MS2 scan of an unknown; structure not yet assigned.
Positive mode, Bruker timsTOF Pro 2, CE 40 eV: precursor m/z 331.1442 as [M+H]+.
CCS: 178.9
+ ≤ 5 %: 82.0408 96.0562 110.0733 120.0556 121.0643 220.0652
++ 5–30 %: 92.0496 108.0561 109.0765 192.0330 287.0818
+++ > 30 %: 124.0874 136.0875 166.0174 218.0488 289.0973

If [M+H]+ is correct, the neutral compound is 331.1442 - 1.0073 = 330.1369 Da.
Note: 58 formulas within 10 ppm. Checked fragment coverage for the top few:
C13H22N4O4S +2.3 ppm, 98%
C16H19ClN6 +2.9 ppm, 97%
C14H15FN8O +5.0 ppm, 98%
Fragment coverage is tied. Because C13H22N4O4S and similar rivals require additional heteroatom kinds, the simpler C16H19ClN6 is chosen (+2.9 ppm; RDBE 10).
Fragments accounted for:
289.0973 C13H14ClN6+, loss of propene (C3H6)
218.0488 C11H9ClN3+, loss of C5H11N3
166.0174 C7H5ClN3+, loss of C9H15N3
136.0875 C7H10N3+, loss of C9H10ClN3
124.0874 C6H10N3+, loss of C10H10ClN3
So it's CC(C)n1cnnc1C1CCN(c2ncc(C#N)cc2Cl)CC1, which fits C16H19ClN6.
